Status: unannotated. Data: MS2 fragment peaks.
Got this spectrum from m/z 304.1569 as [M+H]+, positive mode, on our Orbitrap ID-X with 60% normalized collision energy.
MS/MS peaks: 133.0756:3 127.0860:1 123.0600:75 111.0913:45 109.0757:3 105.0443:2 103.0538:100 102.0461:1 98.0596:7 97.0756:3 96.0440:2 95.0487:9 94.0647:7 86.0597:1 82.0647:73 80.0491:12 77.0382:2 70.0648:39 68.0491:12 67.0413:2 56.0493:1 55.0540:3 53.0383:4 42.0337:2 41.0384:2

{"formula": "C15H18FN5O", "smiles": "CC(NC(=O)C1CCNc2c1nnn2C)c1ccc(F)cc1"}
